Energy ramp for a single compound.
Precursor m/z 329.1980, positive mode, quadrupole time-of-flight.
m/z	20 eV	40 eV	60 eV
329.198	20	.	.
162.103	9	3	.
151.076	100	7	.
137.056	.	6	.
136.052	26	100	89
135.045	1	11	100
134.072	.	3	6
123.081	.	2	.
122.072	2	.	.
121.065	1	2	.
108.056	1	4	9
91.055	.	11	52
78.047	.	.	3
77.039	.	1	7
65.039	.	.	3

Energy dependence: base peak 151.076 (C9H11O2+) at low CE -> 135.045 (C8H7O2+) at high CE.
Q: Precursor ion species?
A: [M+H]+
Q: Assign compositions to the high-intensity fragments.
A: 151.076 C9H11O2+, 135.045 C8H7O2+, 91.055 C7H7+
Q: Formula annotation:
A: C18H24N4O2
Q: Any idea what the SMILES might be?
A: c1(OC)cccc(CNC2CCN(c3ncccn3)CC2)c1OC
Q: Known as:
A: N-[(2,3-dimethoxyphenyl)methyl]-1-(pyrimidin-2-yl)piperidin-4-amine
